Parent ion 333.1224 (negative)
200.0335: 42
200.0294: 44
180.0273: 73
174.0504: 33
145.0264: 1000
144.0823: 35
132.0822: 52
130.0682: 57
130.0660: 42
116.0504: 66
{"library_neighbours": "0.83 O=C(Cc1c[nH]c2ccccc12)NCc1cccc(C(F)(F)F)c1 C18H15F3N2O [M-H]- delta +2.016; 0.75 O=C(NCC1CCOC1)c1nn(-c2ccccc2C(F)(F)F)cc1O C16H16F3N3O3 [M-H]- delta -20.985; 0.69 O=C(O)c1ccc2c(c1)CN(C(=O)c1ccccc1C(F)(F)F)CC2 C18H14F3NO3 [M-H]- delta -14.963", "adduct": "[M-H]-", "neutral_mass": "334.1293", "candidate_formulas": "C18H17F3N2O (+1.1 ppm), C18H20F2N2S (-5.5 ppm), C15H26O4S2 (+7.3 ppm); 65 CHNOPSFCl formulas within 10 ppm", "formula": "C18H17F3N2O", "precursor_ion": "C18H16F3N2O-", "smiles": "O=C(NCc1cccc(C(F)(F)F)c1)N1CCc2ccccc2C1", "instrument": "Bruker timsTOF Pro 2", "collision_energy": "40 eV", "ccs": "180.0"}
